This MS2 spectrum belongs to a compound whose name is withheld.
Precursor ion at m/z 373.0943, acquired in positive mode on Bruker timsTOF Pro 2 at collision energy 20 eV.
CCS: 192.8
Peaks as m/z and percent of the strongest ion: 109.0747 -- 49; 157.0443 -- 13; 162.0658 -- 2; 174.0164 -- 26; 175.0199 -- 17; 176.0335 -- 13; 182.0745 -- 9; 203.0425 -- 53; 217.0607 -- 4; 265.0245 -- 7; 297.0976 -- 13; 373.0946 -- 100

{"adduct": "[M+H]+", "formula": "C15H15F3N4O2S", "smiles": "Cn1cc(C2CS(=O)CCN2C(=O)c2ccc(C(F)(F)F)nc2)cn1"}
